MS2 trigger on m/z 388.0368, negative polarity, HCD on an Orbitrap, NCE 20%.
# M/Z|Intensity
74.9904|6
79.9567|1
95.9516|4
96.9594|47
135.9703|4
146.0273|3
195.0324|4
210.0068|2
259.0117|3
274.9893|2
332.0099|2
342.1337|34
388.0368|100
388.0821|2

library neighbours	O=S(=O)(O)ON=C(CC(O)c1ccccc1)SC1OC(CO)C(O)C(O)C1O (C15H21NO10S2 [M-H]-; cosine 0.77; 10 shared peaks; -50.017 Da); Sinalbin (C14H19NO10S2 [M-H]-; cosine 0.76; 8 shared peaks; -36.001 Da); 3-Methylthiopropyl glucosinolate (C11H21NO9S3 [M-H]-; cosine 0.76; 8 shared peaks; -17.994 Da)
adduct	[M-H]-
formula	C11H19NO10S2
fragments	195.0324 C6H11O5S-, 135.9703 C2H2NO4S-, 96.9594 HO4S-, 95.9516 O4S-, 74.9904 C2H3OS-
class	Organooxygen compounds
np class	Amino acids and Peptides; Amino acid glycosides; Glucosinolates
groups	alcohol, thioether
smiles	C=CC(O)CC(=NOS(=O)(=O)O)SC1OC(CO)C(O)C(O)C1O
name	Progoitrin
main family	Brassicaceae
